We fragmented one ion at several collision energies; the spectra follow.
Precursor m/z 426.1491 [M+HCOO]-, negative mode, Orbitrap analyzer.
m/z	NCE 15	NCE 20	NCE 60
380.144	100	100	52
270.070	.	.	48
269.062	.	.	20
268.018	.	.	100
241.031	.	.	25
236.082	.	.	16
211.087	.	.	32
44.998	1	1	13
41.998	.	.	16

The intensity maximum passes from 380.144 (C21H22N3O2S-) at low energy to 268.018 (C13H6N3O2S-) at high energy.
fragments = 380.144 C21H22N3O2S-; 270.070 C14H12N3OS-; 268.018 C13H6N3O2S-; 236.082 C14H10N3O-; 211.087 C13H11N2O-; 41.998 CNO-
formula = C21H23N3O2S
smiles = CCN1C(=O)c2cccnc2Sc2cc(NC(=O)C3CCCCC3)ccc21
name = N-(6-ETHYL-5-OXO-5,6-DIHYDROPYRIDO[2,3-B][1,5]BENZOTHIAZEPIN-9-YL)CYCLOHEXANECARBOXAMIDE
